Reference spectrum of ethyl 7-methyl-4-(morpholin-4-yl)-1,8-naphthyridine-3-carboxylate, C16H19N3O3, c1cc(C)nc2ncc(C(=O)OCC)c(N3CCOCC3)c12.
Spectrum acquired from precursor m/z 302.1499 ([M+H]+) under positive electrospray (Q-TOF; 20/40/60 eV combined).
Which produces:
144.069 100
145.077 98
158.085 86
159.087 109
186.103 192
230.130 411
274.119 100
302.151 999
Ion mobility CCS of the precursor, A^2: 169.0
